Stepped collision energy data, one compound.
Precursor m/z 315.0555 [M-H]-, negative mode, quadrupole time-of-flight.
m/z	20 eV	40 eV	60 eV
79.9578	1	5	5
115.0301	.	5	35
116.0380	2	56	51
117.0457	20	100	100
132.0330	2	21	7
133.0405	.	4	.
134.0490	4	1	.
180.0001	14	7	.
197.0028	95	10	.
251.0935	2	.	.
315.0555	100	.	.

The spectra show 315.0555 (C14H11N4O3S-) as the strongest signal at low energy, with 117.0457 (C7H5N2-) taking its place at high energy.
Top-ranked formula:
C14H12N4O3S
Which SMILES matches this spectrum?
NC(=O)c1ccccc1NS(=O)(=O)c1c[nH]c2ncccc12
